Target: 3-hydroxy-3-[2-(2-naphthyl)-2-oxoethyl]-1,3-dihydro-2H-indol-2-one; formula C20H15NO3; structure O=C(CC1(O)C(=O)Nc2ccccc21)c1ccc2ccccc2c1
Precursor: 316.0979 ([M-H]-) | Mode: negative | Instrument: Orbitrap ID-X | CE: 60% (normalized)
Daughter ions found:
mass_to_charge 41.9980, abundance 52
mass_to_charge 116.0501, abundance 3
mass_to_charge 118.0291, abundance 100
mass_to_charge 144.0447, abundance 12
mass_to_charge 146.0238, abundance 57
mass_to_charge 169.0656, abundance 2
mass_to_charge 242.0962, abundance 3
mass_to_charge 253.0884, abundance 4
mass_to_charge 270.0909, abundance 3
